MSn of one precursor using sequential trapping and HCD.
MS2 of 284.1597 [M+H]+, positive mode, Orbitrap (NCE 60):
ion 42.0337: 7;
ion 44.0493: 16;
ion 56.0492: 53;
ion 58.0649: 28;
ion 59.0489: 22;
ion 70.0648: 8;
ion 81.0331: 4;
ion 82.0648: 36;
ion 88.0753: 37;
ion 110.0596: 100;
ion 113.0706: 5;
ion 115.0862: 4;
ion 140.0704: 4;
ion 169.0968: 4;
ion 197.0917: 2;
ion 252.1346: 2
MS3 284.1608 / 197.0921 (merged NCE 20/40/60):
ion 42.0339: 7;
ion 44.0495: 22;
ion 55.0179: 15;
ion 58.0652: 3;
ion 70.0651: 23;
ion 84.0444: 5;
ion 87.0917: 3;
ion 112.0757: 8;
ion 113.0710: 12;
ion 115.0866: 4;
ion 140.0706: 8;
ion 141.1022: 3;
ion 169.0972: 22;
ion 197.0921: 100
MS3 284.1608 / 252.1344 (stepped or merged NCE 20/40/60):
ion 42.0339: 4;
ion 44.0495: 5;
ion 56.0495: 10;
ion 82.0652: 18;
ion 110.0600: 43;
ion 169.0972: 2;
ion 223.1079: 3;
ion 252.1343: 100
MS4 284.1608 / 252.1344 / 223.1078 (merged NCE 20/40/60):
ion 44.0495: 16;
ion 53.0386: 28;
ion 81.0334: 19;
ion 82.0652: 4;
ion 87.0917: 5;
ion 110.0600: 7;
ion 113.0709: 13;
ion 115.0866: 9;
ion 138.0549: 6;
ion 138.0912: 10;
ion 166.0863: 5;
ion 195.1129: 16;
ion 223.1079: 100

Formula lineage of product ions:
C13H22N3O4+, minus C4H9NO gives C9H13N2O3+
C13H22N3O4+, minus CH4O gives C12H18N3O3+, minus CH3N gives C11H15N2O3+
Question: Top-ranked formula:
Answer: C13H21N3O4
Question: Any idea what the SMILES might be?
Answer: COCCN1CC(C(=O)N2CCCNC(=O)C2)CC1=O
